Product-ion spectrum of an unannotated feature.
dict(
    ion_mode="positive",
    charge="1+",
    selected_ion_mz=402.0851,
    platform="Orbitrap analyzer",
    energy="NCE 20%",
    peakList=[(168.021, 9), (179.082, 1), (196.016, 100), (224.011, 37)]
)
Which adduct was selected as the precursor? [M+H]+
Predicted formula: C19H16ClN3O5
Suggested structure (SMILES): COc1ccc(-c2noc(CN3C(=O)COc4ccc(Cl)cc43)n2)c(OC)c1
